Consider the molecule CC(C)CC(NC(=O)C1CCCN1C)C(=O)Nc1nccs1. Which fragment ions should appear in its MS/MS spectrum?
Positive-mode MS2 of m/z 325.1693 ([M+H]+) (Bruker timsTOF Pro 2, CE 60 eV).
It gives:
{"peak_list": [[82.0658, 85], [84.0811, 1000], [101.0175, 60]]}
